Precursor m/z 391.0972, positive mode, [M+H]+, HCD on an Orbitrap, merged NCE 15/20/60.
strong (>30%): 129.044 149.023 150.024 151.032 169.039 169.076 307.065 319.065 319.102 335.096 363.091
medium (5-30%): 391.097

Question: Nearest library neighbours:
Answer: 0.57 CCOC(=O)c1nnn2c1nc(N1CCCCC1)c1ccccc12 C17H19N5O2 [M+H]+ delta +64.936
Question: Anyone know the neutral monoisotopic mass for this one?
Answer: 390.0899
Question: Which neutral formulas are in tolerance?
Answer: C19H14N6O2S (+0.1 ppm), C18H15F5O4 (+2.2 ppm), C10H19F5N2O6S (+3.9 ppm); 90 CHNOPSFCl formulas within 5 ppm
Question: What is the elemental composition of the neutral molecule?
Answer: C19H14N6O2S
Question: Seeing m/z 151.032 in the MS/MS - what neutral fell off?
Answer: C12H8N4O2
Question: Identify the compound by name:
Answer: ethyl 5-(1H-benzimidazol-2-ylsulfanyl)[1,2,3]triazolo[1,5-a]quinazoline-3-carboxylate
Question: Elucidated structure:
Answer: CCOC(=O)c1nnn2c1nc(Sc1nc3ccccc3[nH]1)c1ccccc12
